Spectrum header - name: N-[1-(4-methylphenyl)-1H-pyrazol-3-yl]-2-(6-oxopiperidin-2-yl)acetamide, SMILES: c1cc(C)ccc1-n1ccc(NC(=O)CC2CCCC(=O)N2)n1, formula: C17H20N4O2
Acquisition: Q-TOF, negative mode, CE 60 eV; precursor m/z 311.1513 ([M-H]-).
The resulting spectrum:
above 30% of base peak: [81.0334 131.0616 172.0859]
5-30%: [65.0141 96.0480 104.0490 130.0683 172.0964 173.0945]
